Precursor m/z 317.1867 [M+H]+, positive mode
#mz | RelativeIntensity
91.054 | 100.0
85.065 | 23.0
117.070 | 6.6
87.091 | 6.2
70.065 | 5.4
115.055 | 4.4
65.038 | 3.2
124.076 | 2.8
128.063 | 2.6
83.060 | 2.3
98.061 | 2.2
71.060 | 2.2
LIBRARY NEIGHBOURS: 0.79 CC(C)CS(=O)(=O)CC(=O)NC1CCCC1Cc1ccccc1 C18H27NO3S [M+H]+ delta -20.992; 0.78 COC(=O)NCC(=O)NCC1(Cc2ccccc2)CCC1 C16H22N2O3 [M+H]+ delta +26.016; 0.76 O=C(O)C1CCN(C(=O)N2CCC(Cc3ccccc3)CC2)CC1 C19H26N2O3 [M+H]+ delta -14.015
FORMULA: C18H24N2O3
FRAGMENTS: 91.054 C7H7+, 87.091 C4H11N2+, 85.065 C5H9O+
RDBE: 8
SMILES: COC1(C(=O)N2CCN(C(=O)Cc3ccccc3)CC2)CCC1
INSTRUMENT: Bruker timsTOF Pro 2
COLLISION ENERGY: 60 eV
CCS: 179.4
